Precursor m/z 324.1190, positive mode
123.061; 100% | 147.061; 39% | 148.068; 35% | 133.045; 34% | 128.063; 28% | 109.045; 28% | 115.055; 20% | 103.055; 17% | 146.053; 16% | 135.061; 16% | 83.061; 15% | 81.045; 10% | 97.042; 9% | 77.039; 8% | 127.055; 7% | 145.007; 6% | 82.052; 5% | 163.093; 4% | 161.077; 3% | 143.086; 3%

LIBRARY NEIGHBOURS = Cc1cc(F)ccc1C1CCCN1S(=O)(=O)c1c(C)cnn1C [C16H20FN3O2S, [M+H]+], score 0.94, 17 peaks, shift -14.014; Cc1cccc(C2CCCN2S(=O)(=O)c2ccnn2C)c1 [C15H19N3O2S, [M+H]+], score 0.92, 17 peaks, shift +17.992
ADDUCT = [M+H]+
FORMULA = C15H18FN3O2S
FRAGMENTS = 148.068 C10H9F+, 147.061 C10H8F+, 133.045 C9H6F+, 123.061 C8H8F+, 109.045 C7H6F+
NAME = 5-{[2-(4-fluoro-2-methylphenyl)pyrrolidin-1-yl]sulfonyl}-1-methyl-1H-pyrazole
SMILES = Cc1cc(F)ccc1C1CCCN1S(=O)(=O)c1ccnn1C
INSTRUMENT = Bruker timsTOF Pro 2
COLLISION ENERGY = 60 eV
